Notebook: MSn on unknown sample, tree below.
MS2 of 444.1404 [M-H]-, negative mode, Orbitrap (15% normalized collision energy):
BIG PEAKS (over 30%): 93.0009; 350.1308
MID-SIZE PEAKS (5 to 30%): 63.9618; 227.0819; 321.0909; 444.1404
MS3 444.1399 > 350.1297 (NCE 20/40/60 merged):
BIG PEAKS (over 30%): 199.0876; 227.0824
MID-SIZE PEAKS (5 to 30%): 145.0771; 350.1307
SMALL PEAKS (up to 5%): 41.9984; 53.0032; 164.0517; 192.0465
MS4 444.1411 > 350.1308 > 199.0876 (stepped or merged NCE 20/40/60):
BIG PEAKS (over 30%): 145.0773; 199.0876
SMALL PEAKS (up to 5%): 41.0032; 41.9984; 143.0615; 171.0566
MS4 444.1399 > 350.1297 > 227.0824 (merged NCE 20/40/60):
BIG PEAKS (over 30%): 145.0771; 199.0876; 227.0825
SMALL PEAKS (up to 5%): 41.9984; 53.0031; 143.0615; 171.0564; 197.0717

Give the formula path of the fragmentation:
C22H23FN3O4S- -(C2H6O2S)-> C20H17FN3O2- -(C8H6FNO)-> C12H11N2O-
C22H23FN3O4S- -(C2H6O2S)-> C20H17FN3O2- -(C7H6FN)-> C13H11N2O2-
{"formula": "C22H24FN3O4S", "smiles": "CCS(=O)(=O)N1CCCc2cc(NC(=O)C3CC(=O)N(c4ccc(F)cc4)C3)ccc21"}
